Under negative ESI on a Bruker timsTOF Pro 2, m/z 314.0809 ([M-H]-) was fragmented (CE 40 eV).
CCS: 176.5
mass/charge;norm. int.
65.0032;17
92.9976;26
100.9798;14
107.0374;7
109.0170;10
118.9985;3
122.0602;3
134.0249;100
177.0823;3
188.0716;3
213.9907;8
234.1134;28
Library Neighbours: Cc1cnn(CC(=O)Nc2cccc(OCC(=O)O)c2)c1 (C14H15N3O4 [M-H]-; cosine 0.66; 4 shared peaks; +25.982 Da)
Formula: C14H18ClNO5
Precursor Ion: C14H17ClNO5-
Fragments: 234.1134 C13H16NO3-, 213.9907 C8H5ClNO4-, 134.0249 C7H4NO2-, 109.0170 C5H3NO2-, 107.0374 C6H5NO-, 100.9798 C4H2ClO-, 92.9976 C5HO2-, 65.0032 C4HO-
Smiles: CCOC1CC(NC(=O)c2ccc(Cl)o2)(C(=O)O)C1(C)C
